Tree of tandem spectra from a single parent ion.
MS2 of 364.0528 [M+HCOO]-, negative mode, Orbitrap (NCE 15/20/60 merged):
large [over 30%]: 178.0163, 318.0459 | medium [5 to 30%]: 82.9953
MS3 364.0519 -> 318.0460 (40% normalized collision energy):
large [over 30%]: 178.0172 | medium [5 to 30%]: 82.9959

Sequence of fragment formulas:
C16H15ClN3O3S- -(CH2O2)-> C15H13ClN3OS-
- Which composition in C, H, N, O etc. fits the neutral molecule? C15H14ClN3OS
- Tentative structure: OC(CCNc1ncnc2ccc(Cl)cc12)c1ccsc1
